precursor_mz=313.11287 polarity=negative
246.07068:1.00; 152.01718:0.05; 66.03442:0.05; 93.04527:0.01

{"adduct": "[M-H]-", "formula": "C16H18N4OS", "fragments": "246.07068 C12H12N3OS-, 152.01718 C7H6NOS-, 66.03442 C4H4N-", "smiles": "O=C(CC(c1ccsc1)n1cccc1)NCCc1cnc[nH]1", "instrument": "Orbitrap ID-X", "collision_energy": "20% (normalized)"}
